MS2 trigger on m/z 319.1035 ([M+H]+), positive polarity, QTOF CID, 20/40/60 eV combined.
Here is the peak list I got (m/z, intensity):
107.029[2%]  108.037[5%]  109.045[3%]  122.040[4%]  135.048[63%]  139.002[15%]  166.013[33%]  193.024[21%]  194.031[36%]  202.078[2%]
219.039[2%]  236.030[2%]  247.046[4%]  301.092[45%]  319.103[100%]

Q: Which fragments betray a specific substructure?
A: 109.045 = fluorobenzyl
Q: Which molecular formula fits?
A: C15H15FN4OS
Q: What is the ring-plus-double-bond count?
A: 10
Q: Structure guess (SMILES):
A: OC(CNc1nn2cc(-c3ccc(F)cc3)nc2s1)C1CC1
